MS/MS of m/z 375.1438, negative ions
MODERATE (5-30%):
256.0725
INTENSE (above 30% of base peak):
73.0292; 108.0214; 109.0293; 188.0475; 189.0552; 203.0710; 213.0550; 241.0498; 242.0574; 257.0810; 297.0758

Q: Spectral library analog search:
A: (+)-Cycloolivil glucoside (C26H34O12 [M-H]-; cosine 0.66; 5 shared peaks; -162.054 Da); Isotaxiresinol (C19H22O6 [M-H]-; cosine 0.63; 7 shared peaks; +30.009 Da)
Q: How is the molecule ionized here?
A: [M-H]-
Q: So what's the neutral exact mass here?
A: 376.1522
Q: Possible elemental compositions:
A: C19H19F3N4O (-0.1 ppm), C11H21ClF4N8 (-0.8 ppm), C20H24O7 (-3.0 ppm), C16H20N6O5 (+4.1 ppm), C9H20F4N10S (-4.9 ppm); 53 CHNOPSFCl formulas within 5 ppm
Q: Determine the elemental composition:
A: C20H24O7
Q: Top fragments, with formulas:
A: 257.0810 C15H13O4-, 241.0498 C14H9O4-, 109.0293 C6H5O2-
Q: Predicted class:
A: Aryltetralin lignans / 9,9p-dihydroxyaryltetralin lignans
Q: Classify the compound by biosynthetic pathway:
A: Shikimates and Phenylpropanoids > Lignans
Q: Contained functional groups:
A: phenol, alcohol, methoxy, benzene ring
Q: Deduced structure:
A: COc1cc(C2c3cc(O)c(OC)cc3CC(O)(CO)C2CO)ccc1O
Q: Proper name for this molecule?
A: Cycloolivil
Q: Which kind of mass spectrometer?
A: Orbitrap ID-X
Q: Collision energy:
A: NCE 60%
